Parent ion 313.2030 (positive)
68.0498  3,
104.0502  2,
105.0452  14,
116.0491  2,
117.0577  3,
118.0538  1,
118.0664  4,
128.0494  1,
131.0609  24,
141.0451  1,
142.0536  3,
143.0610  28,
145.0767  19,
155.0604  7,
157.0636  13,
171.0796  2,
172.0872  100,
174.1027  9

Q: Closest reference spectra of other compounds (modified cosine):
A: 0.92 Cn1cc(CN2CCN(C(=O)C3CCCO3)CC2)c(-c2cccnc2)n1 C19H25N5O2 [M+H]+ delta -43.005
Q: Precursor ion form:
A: [M+H]+
Q: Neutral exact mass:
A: 312.1950
Q: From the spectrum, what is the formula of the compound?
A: C18H24N4O
Q: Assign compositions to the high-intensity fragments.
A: 174.1027 C10H12N3+; 172.0872 C10H10N3+; 143.0610 C9H7N2+; 131.0609 C8H7N2+; 105.0452 C6H5N2+
Q: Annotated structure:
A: Cn1cc(CN2CCOCC3(CCC3)C2)c(-c2cccnc2)n1
Q: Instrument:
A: Bruker timsTOF Pro 2
Q: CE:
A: 40 eV
Q: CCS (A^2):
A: 171.3
